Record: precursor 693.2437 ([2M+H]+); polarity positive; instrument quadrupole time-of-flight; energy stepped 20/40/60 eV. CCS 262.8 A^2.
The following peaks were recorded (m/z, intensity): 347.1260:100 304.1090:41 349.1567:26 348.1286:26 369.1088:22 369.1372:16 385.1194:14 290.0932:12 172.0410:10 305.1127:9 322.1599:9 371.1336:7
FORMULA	C18H14N6O2
FRAGMENTS	347.1260 C18H15N6O2+, 172.0410 C10H6NO2+
RDBE	15
SMILES	Cn1nnnc1-c1cccc(NC(=O)c2cc(-c3ccccc3)on2)c1
